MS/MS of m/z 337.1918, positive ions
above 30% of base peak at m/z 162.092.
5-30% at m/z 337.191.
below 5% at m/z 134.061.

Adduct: [M+H]+
Formula: C21H24N2O2
Fragments: 162.092 C10H12NO+
Smiles: O=C(NC1CCCOC1c1ccncc1)C1(Cc2ccccc2)CC1
Instrument: Bruker timsTOF Pro 2
Collision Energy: 20 eV
Ccs: 176.7
